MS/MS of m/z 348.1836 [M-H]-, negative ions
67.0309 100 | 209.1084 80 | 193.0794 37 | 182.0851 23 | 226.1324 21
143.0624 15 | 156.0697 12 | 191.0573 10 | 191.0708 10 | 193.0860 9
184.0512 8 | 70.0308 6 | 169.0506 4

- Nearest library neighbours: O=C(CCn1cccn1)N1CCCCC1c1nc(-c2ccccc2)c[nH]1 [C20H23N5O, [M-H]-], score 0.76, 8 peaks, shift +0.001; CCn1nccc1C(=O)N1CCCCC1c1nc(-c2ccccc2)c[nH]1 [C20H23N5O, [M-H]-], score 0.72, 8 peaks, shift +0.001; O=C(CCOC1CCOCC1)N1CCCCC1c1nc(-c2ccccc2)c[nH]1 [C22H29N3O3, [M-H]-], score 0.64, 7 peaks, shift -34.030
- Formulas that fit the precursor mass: C12H25ClFN9 (+0.9 ppm), C20H23N5O (+1.8 ppm), C19H28ClN3O (-3.5 ppm); 29 CHNOPSFCl formulas within 10 ppm
- Neutral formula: C20H23N5O
- Assigned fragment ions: 209.1084 C14H13N2-, 182.0851 C12H10N2-, 156.0697 C10H8N2-, 143.0624 C9H7N2-, 67.0309 C3H3N2-
- Connectivity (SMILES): O=C(CCn1ccnc1)N1CCCCC1c1nc(-c2ccccc2)c[nH]1
- Instrument: Bruker timsTOF Pro 2
- CE: 60 eV
- Collision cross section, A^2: 189.9
